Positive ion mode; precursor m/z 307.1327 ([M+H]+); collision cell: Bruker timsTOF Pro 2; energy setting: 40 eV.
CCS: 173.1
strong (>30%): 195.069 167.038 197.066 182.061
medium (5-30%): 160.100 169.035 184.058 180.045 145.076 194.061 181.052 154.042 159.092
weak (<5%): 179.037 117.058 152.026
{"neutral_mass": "306.1247", "formula": "C15H19ClN4O", "rdbe": "8", "groups": "aniline nitrogen; benzene ring; aryl chloride", "smiles": "N1(Cc2nnc(C(C)C)o2)CCN(C)c2cc(Cl)ccc21"}
